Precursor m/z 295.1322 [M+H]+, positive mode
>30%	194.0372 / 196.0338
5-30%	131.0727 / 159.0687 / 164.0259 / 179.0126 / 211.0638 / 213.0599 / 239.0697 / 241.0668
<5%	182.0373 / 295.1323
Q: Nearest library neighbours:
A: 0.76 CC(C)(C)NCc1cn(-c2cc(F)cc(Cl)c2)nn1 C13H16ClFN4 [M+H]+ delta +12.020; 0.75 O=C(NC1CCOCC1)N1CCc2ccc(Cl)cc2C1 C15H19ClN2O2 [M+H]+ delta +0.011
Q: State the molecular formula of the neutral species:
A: C14H19ClN4O
Q: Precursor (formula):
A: C14H20ClN4O+
Q: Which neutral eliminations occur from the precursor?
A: C4H8 (butene) to 239.0697
Q: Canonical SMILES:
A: COc1ccc(Cl)c(-n2cc(CNC(C)(C)C)nn2)c1
Q: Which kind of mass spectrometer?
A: Bruker timsTOF Pro 2
Q: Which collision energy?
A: 20 eV
Q: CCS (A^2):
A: 174.9
